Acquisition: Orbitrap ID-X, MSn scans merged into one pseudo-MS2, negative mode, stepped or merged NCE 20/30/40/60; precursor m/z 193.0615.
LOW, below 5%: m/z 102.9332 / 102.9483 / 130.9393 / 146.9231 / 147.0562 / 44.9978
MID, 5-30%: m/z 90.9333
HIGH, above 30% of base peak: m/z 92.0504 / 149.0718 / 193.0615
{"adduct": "[M-H]-", "candidate_formulas": "C7H12F2N2S (-0.8 ppm), C9H10N2O3 (-1.9 ppm)", "formula": "C9H10N2O3", "fragments": "149.0718 C8H9N2O-; 92.0504 C6H6N-", "rdbe": "6", "np_class": "Amino acids and Peptides / Small peptides", "smiles": "Nc1ccc(C(=O)NCC(=O)O)cc1", "name": "4-Aminohippuric acid"}
